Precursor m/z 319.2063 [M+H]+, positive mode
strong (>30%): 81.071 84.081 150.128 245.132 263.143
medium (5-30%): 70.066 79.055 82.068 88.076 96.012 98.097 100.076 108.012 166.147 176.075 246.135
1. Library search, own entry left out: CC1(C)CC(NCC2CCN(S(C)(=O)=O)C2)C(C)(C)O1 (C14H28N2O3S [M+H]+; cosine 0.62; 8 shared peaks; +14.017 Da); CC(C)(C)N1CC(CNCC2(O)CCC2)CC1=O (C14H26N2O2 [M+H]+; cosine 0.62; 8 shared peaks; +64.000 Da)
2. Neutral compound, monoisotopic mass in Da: 318.1977
3. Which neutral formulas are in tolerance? C10H25F3N6O2 (-0.3 ppm), C15H27F5O (+2.6 ppm), C15H30N2O3S (+4.1 ppm), C16H23FN6 (+6.9 ppm), C17H31ClO3 (+9.0 ppm); 15 CHNOPSFCl formulas within 10 ppm
4. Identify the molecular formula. C15H30N2O3S
5. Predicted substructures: secondary amine; sulfonamide
6. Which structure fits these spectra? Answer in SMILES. CC1(C)CC(NCC2CCCC2NS(C)(=O)=O)C(C)(C)O1
7. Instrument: Bruker timsTOF Pro 2
8. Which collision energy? 40 eV
9. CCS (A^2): 175.9
